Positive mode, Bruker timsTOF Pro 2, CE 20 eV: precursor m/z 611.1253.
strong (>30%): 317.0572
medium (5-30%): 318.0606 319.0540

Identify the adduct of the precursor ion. [2M+Na]+. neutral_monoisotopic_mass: 294.0674. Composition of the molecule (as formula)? C13H14N2O4S.
